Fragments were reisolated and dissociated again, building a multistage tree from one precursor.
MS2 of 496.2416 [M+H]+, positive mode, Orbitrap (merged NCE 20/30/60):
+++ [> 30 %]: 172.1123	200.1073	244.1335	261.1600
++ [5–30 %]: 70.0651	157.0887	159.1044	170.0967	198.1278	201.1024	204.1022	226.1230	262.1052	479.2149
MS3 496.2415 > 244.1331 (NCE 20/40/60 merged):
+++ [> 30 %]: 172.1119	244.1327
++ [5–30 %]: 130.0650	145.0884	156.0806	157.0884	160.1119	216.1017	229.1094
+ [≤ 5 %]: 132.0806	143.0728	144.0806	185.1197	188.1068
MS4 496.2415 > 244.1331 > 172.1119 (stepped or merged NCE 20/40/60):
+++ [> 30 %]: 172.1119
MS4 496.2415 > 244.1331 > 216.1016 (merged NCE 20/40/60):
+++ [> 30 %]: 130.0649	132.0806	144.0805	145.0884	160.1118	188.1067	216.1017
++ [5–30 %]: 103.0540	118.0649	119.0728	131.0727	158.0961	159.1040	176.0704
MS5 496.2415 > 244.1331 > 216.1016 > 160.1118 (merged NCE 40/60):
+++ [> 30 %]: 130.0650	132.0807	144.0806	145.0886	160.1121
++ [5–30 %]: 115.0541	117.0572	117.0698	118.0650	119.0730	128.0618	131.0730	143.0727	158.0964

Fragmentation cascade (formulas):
C25H33F3N3O4+ -(C10H15F3N2O2)-> C15H18NO2+ -(C3H4O2)-> C12H14N+
C25H33F3N3O4+ -(C10H15F3N2O2)-> C15H18NO2+ -(C2H4)-> C13H14NO2+ -(C2O2)-> C11H14N+
Empirical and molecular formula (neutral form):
C25H32F3N3O4
Proposed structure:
c12cc(CC(C)NCCOc3ccccc3OCC(F)(F)F)cc(C(N)=O)c1N(CCCO)CC2
Exam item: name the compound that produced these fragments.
Silodosin
